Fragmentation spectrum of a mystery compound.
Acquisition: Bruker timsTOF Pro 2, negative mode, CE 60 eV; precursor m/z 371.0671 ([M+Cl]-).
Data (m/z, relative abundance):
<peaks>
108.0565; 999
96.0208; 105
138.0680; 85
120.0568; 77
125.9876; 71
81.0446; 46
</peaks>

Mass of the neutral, [M+Cl]- basis: 371.0671 - 34.9694 = 336.0977 Da
Mass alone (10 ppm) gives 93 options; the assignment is C15H17ClN4O3, error -3.6 ppm, RDBE 9.
Key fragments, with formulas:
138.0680 C6H8N3O-, loss of C9H9Cl2NO2
120.0568 C6H6N3-, loss of C9H11Cl2NO3
108.0565 C5H6N3-, loss of C10H11Cl2NO3
96.0208 C3H2N3O-, loss of C12H15Cl2NO2
Fragment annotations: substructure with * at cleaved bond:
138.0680 *C1CCOC1c1ncn[nH]1
96.0208 *OC(*)c1ncn[nH]1
Formula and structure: C15H17ClN4O3; COc1ccc(C(=O)NCC2CCOC2c2ncn[nH]2)cc1Cl
